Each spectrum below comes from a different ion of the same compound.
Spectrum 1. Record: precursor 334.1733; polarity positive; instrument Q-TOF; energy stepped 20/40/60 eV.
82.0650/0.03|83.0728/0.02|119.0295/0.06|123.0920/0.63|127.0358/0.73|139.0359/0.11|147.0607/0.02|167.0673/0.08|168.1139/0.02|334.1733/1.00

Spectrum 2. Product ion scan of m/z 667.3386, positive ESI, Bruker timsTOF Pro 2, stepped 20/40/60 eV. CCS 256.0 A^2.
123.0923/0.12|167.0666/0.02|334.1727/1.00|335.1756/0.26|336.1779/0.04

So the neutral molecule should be 333.1660 from 334.1733 as [M+H]+; 333.1657 from 667.3386 as [2M+H]+.
formula	C18H21F2N3O
fragments	from the [2M+H]+ precursor, 334.1727 C18H22F2N3O+
smiles	Cc1n[nH]c(C)c1C(C)C(=O)NCC1(c2c(F)cccc2F)CC1
